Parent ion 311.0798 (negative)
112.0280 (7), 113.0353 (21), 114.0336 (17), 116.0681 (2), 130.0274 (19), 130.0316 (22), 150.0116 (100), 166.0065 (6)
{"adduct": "[M-H]-", "neutral_mass": "312.0877", "formula": "C14H17ClN2O4", "precursor_ion": "C14H16ClN2O4-", "fragments": "166.0065 C8H5ClNO-; 150.0116 C8H5ClN-; 130.0316 C8H4NO-; 114.0336 C8H4N-; 113.0353 C4H5N2O2-; 112.0280 C4H4N2O2-", "rdbe": "7", "smiles": "CC(C)N(CC(=O)O)C(=O)CNC(=O)c1cccc(Cl)c1", "instrument": "Bruker timsTOF Pro 2", "collision_energy": "60 eV", "ccs": "183.3"}
